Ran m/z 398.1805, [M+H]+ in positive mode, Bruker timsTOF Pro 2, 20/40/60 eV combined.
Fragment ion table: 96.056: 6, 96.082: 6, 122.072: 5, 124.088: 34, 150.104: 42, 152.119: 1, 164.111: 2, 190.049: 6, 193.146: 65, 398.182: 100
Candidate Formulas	C15H32ClN5OS2 (-1.2 ppm), C18H22F3N5O2 (+1.7 ppm), C11H25FN9O4P (-4.8 ppm), C23H22F3N3 (-8.5 ppm), C14H27N3O10 (+9.0 ppm); 86 CHNOPSFCl formulas within 10 ppm
Formula	C18H22F3N5O2
Fragments	190.049 C8H7F3NO+; 96.082 C6H10N+
Smiles	CCn1cnnc1C1CCCN(CC(=O)Nc2ccc(OC(F)(F)F)cc2)C1
